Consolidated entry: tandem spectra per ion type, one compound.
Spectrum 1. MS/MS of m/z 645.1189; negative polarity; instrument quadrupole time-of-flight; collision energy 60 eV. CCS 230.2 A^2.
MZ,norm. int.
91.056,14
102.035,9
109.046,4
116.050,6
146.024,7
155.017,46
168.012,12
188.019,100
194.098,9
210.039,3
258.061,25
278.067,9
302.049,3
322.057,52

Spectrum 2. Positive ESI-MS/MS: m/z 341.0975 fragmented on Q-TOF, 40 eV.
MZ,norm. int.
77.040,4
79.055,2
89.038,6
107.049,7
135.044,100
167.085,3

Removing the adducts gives 323.0631 from 645.1189 as [2M-H]-, 323.0637 from 341.0975 as [M+NH4]+.
Formula	C15H14FNO4S
Fragments	from the [M+NH4]+ precursor, 135.044 C8H7O2+; 107.049 C7H7O+; 89.038 C7H5+
Smiles	Cc1cccc(F)c1S(=O)(=O)NCc1cccc(C(=O)O)c1
